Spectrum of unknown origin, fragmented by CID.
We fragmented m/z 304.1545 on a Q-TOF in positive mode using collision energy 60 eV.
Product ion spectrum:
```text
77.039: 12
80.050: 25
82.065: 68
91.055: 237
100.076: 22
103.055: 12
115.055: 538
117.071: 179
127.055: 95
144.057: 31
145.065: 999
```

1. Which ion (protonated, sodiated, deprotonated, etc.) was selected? [M+H]+
2. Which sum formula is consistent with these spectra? C17H21NO4
3. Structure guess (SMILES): COC1CC(CO)N(C(=O)Cc2c(C)oc3ccccc23)C1
